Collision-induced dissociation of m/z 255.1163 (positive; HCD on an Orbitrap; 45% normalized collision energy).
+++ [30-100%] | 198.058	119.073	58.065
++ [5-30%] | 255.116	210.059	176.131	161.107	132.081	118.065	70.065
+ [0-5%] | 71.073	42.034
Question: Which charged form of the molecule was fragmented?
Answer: [M+H]+
Question: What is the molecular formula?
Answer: C12H18N2O2S
Question: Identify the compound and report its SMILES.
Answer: CN1CCN(c2ccc(S(C)(=O)=O)cc2)CC1
